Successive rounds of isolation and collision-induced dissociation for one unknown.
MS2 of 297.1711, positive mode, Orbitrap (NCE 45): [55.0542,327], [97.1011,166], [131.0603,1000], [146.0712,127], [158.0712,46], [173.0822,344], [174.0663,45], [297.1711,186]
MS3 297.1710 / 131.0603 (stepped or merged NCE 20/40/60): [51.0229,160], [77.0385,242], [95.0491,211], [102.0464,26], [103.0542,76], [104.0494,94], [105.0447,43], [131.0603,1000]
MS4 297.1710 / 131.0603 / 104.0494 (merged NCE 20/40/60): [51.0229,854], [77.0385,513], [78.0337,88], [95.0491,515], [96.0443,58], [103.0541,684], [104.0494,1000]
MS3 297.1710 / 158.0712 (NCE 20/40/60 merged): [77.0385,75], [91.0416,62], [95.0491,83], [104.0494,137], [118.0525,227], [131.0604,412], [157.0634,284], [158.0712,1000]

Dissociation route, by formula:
C17H21N4O+, minus C9H14N2O gives C8H7N2+, minus CHN gives C7H6N+
{"adduct": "[M+H]+", "formula": "C17H20N4O", "smiles": "CC1(C)CCCC1c1nc(Cc2ccc3cn[nH]c3c2)no1"}
